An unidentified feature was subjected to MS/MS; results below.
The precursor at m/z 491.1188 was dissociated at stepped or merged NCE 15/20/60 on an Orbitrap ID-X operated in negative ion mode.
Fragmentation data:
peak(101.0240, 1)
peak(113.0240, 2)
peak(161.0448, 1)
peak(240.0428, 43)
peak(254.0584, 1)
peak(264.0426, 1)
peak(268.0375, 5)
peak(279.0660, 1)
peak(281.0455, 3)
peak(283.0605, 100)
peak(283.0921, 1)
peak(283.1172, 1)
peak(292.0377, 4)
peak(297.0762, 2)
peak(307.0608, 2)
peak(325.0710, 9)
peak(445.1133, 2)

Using [M+HCOO]-, the arithmetic 491.1188 - 44.9982 gives 446.1206 Da for M.
Q: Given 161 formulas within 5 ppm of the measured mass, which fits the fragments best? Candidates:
C22H21F2N2O4P -0.2 ppm, 100%
C21H17F3N4O4 +0.9 ppm, 100%
C14H25F2N4O6PS +1.2 ppm, 98%
C18H22Cl2F2N6O +1.3 ppm, 99%
C22H22O10 -1.6 ppm, 99%
Tied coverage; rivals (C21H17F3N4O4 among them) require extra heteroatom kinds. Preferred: C22H22O10, -1.6 ppm, RDBE 12.
Top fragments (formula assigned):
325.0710 C18H13O6-, loss of C5H10O6
292.0377 C17H8O5-, loss of C6H15O7
283.0605 C16H11O5-, loss of C7H12O7
281.0455 C16H9O5-, loss of C7H14O7
268.0375 C15H8O5-, loss of C8H15O7
240.0428 C14H8O4-, loss of C9H15O8
Likely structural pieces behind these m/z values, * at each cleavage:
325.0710 *C(O)C(*)Oc1cc(OC)cc2c1C(=O)c1c(O)cc(C)cc1C2=O
283.0605 *Oc1cc(OC)cc2c1C(=O)c1c(O)cc(C)cc1C2=O
281.0455 *Oc1cc(OC)cc2c1C(=O)c1c(O)cc(C)cc1C2=O
Verdict: Rheochrysin, formula C22H22O10, SMILES Oc1cc(C)cc2c1C(=O)c1c(OC3OC(CO)C(O)C(O)C3O)cc(OC)cc1C2=O.
What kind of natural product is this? Polyketides; Polycyclic aromatic polyketides; Anthraquinones and anthrones
source_family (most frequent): Polygonaceae
